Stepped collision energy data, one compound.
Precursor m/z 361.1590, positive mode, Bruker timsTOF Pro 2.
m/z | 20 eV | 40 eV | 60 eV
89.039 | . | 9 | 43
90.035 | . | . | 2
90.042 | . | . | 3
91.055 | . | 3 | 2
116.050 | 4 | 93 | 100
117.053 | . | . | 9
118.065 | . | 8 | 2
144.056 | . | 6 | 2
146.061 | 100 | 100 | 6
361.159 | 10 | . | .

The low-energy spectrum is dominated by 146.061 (C9H8NO+), the high-energy spectrum by 116.050 (C8H6N+).
{"adduct": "[M+H]+", "formula": "C19H24N2O3S", "smiles": "COc1cc(C#N)ccc1CN1C2CC3CCC2(CS1(=O)=O)C3(C)C"}
